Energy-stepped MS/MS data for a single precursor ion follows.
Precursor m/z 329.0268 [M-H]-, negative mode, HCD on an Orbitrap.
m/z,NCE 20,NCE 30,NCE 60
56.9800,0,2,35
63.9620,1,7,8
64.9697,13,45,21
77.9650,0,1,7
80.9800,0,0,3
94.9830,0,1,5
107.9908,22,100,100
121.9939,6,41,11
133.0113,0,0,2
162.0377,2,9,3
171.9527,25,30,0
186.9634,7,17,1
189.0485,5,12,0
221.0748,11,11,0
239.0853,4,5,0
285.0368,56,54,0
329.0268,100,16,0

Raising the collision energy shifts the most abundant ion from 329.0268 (C12H13N2O5S2-) to 107.9908 (C5H2NS-).
Q: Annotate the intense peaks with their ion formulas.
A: 285.0368 C11H13N2O3S2-, 186.9634 C5H3N2O2S2-, 171.9527 C5H2NO2S2-, 107.9908 C5H2NS-, 64.9697 HO2S-
Q: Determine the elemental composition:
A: C12H14N2O5S2
Q: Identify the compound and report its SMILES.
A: COC1(C(=O)O)CCN(S(=O)(=O)c2ccc(C#N)s2)CC1
